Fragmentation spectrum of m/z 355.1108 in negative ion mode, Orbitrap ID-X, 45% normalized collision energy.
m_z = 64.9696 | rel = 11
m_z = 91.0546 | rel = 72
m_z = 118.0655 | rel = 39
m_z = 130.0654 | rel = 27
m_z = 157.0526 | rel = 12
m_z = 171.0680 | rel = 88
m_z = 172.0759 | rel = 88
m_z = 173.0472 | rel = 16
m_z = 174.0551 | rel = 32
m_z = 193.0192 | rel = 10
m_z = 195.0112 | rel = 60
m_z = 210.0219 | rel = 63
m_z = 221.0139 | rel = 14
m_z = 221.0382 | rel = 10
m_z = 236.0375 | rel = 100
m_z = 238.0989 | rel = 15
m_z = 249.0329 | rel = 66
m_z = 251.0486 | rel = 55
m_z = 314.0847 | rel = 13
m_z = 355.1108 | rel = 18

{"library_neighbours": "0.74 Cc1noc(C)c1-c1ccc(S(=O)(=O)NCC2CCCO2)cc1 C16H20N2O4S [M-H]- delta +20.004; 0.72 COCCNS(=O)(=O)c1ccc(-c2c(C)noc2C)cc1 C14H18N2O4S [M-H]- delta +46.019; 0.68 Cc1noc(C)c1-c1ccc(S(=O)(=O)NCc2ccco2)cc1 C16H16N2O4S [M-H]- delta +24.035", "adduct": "[M-H]-", "formula": "C19H20N2O3S", "precursor_ion": "C19H19N2O3S-", "fragments": "249.0329 C11H9N2O3S-, 236.0375 C11H10NO3S-, 172.0759 C11H10NO-, 171.0680 C11H9NO-, 91.0546 C7H7-", "name": "4-(3,5-DIMETHYL-1,2-OXAZOL-4-YL)-N-(2-PHENYLETHYL)BENZENE-1-SULFONAMIDE", "smiles": "Cc1noc(C)c1-c1ccc(S(=O)(=O)NCCc2ccccc2)cc1"}
